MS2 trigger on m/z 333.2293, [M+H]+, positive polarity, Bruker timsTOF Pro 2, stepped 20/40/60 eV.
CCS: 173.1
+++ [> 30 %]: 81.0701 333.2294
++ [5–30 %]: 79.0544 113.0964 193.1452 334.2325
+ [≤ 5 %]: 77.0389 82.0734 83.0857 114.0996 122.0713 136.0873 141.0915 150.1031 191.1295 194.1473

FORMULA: C18H28N4O2
SMILES: COCC1(C(=O)N2CCCN(c3ccc(C)nn3)CC2)CCCC1
NAME: 1-[1-(methoxymethyl)cyclopentanecarbonyl]-4-(6-methylpyridazin-3-yl)-1,4-diazepane
